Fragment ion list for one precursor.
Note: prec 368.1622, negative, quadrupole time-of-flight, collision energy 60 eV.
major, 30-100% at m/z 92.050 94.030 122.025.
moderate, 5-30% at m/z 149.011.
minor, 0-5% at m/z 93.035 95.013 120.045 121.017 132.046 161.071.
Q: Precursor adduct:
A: [M-H]-
Q: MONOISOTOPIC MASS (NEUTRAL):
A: 369.1689
Q: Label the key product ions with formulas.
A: 149.011 C7H3NO3-, 122.025 C6H4NO2-, 121.017 C6H3NO2-, 94.030 C5H4NO-, 92.050 C6H6N-
Q: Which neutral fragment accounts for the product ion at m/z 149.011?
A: C13H19N2O
Q: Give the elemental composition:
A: C20H23N3O4
Q: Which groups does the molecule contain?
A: amide; tertiary amine; benzene ring
Q: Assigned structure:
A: CCN(CC(=O)Nc1ccccc1)CC(=O)Nc1ccc2c(c1)OCCO2
Q: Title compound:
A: 2-({[(2,3-dihydro-1,4-benzodioxin-6-yl)carbamoyl]methyl}(ethyl)amino)-N-phenylacetamide
